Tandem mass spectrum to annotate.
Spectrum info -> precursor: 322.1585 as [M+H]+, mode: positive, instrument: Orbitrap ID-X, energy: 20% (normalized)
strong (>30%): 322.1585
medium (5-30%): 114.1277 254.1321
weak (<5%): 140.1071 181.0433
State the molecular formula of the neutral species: C16H23N3O2S. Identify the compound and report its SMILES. CCC1CCCCN1C(=O)Cc1csc(NC(=O)C2CC2)n1.
